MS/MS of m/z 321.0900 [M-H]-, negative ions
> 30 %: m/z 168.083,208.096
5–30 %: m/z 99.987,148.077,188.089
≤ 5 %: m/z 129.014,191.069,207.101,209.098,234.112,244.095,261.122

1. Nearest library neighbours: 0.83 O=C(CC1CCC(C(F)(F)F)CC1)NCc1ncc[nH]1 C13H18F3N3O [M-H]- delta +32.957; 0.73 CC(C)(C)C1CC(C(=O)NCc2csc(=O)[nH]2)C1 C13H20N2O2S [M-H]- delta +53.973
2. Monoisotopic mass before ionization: 322.0963
3. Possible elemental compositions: C11H11F5N6 (+2.3 ppm), C13H17F3N2O2S (+3.1 ppm), C15H18N2O4S (-4.5 ppm), C7H20ClFN6O3S (-5.4 ppm); 68 CHNOPSFCl formulas within 10 ppm
4. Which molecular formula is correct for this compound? C13H17F3N2O2S
5. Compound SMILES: c1sc(=O)[nH]c1CNC(=O)CC1CCC(C(F)(F)F)CC1
6. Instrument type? Bruker timsTOF Pro 2
7. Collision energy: 40 eV
